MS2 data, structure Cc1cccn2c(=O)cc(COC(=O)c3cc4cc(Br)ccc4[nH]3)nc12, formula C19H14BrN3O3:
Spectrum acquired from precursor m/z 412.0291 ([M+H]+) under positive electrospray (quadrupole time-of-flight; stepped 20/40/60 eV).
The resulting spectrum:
412.029[0.54];221.955[1.00];193.961[0.31];191.082[0.79];173.071[0.35];166.950[0.27];145.077[0.15];143.038[0.05];135.091[0.02];119.061[0.06];92.049[0.03]
Ion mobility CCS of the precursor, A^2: 192.5
